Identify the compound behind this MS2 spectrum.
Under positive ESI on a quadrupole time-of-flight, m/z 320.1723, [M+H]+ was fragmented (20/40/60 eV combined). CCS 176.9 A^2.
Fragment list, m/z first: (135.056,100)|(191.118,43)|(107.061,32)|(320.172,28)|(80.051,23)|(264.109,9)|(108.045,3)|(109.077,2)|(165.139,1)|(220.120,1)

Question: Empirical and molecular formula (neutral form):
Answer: C15H21N5O3
Question: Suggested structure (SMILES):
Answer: CCC(C)n1ncc(C(=O)N(C)Cc2noc(O)n2)c1C1CC1
